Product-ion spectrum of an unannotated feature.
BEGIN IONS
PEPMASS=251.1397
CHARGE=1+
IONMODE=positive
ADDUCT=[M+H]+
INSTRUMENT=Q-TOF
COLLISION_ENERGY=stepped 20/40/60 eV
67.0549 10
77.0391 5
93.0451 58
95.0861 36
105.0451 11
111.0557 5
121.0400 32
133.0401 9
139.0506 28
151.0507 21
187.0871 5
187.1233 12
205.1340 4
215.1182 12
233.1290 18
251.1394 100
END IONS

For [M+H]+ the neutral molecule weighs 251.1397 - 1.0073 = 250.1324.
Tolerance 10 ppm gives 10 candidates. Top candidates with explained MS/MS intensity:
C13H18N2O3 +2.7 ppm, 90%
C7H19N6O2P +6.8 ppm, 19%
C11H15FN6 -7.2 ppm, 46%
Flag: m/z 139.0506 has no C11H15FN6-derived formula; C13H18N2O3 gives C6H7N2O2+.
The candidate C13H18N2O3 wins on explained fragment intensity; error +2.7 ppm, RDBE 6.
Annotated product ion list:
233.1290 C13H17N2O2+, loss of water (H2O)
215.1182 C13H15N2O+, loss of two waters (H4O2)
151.0507 C7H7N2O2+, loss of C6H12O
139.0506 C6H7N2O2+, loss of C7H12O
121.0400 C6H5N2O+, loss of C7H14O2
95.0861 C7H11+, loss of C6H8N2O3
93.0451 C5H5N2+, loss of C8H14O3
Fragment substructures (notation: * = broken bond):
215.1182 *CCC1(CNc2cccc(C(*)=O)n2)CCC1
151.0507 *CNc1cccc(C(=O)O)n1
139.0506 *Nc1cccc(C(=O)O)n1
121.0400 *Nc1cccc(C(*)=O)n1
Formula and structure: C13H18N2O3; O=C(O)c1cccc(NCC2(CCO)CCC2)n1
